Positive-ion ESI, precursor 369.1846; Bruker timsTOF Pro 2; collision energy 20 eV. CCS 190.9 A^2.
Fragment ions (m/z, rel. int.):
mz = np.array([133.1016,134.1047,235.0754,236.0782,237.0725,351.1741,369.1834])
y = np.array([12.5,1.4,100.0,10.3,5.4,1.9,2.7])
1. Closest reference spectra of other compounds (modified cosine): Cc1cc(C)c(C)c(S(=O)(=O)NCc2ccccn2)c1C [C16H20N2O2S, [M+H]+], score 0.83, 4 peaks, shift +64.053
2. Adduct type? [M+H]+
3. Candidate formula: C18H28N2O4S
4. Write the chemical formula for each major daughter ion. 133.1016 C10H13+
5. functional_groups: amide; sulfonamide; benzene ring; morpholine
6. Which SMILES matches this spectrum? Cc1cc(C)c(C)c(S(=O)(=O)NCC(=O)N2CC(C)OC(C)C2)c1C
